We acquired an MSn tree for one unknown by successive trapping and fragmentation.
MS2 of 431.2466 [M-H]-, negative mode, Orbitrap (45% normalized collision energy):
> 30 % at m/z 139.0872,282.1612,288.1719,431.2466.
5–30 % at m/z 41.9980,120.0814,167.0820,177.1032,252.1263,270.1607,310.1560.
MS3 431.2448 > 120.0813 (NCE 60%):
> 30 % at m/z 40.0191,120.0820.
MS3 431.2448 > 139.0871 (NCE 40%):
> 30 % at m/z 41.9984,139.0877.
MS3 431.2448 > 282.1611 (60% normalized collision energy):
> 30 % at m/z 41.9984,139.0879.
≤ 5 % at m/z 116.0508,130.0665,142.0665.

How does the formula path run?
C26H31N4O2- -(C18H21N3O2)-> C8H10N-
C26H31N4O2- -(C19H20N2O)-> C7H11N2O-
C26H31N4O2- -(C9H11NO)-> C17H20N3O-
Anyone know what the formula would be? C26H32N4O2
Can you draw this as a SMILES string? Cc1cc(C)cc(NC(=O)CN2CCC(C(=O)NCCc3c[nH]c4ccccc34)CC2)c1
